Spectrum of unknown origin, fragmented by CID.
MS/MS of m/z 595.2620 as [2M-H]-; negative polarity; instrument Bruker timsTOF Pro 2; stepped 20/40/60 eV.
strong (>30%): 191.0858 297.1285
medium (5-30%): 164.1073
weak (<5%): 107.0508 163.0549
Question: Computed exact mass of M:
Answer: 298.1351
Question: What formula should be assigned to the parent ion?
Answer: C28H43N4O6S2-
Question: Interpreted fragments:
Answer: 191.0858 C7H15N2O2S-; 164.1073 C10H14NO-
Question: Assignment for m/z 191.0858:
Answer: C7H15N2O2S-
Question: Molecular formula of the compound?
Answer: C14H22N2O3S
Question: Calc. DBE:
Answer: 5
Question: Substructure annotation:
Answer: phenol, sulfonamide, benzene ring
Question: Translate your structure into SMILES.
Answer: CCN(C)S(=O)(=O)N(Cc1cccc(O)c1)CC1CC1
